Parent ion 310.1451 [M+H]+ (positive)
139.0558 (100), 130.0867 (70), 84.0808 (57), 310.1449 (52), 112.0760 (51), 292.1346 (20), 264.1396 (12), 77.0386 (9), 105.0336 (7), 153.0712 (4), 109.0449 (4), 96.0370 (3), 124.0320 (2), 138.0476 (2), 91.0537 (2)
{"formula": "C16H20FNO4", "smiles": "COc1ccc(CCC(=O)N2CCCC(C(=O)O)C2)cc1F", "instrument": "Bruker timsTOF Pro 2", "collision_energy": "stepped 20/40/60 eV", "ccs": "170.4"}
